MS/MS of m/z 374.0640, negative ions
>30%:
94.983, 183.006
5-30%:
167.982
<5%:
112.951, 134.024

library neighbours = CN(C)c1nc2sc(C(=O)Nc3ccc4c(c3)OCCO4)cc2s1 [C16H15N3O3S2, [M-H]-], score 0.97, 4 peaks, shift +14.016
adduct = [M-H]-
formula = C17H17N3O3S2
name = N-(3,4-dihydro-2H-1,5-benzodioxepin-7-yl)-2-(dimethylamino)thieno[2,3-d][1,3]thiazole-5-carboxamide
smiles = CN(C)c1nc2sc(C(=O)Nc3ccc4c(c3)OCCCO4)cc2s1
instrument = Bruker timsTOF Pro 2
collision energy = 40 eV
ccs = 198.3
